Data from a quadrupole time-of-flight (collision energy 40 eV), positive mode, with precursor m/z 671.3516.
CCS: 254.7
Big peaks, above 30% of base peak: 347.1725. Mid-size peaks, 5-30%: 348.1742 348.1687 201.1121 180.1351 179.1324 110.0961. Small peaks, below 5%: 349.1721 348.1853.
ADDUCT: [2M+Na]+
NEUTRAL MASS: 324.1811
FORMULA: C16H20N8
PRECURSOR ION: C32H40N16Na+
RDBE: 11
SMILES: c1ccc(-n2nnnc2CN2CCCCC2Cn2cncn2)cc1
